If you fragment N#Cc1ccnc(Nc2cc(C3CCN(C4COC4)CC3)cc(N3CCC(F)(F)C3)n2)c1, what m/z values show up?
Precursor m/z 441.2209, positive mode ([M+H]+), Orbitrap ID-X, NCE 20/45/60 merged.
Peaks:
mz,intensity,formula
56.049,28,C3H6N+
58.065,22,C3H8N+
84.081,8,C5H10N+
235.104,9,C13H13F2N2+
247.102,6,
263.129,15,C16H15N4+
293.140,21,
354.153,12,C19H18F2N5+
366.153,15,C20H18F2N5+
397.195,14,C21H23F2N6+
411.211,36,C22H25F2N6+
441.221,100,C23H27F2N6O+
